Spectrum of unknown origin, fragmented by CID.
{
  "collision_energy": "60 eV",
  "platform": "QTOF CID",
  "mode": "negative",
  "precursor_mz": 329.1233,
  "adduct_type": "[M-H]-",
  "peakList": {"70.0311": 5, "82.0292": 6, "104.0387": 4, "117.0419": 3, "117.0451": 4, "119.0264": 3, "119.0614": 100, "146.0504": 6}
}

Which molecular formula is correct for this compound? C14H17F3N4O2. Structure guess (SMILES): O=C1CN(C(=O)C2CCCc3[nH]ncc32)CCN1CC(F)(F)F.
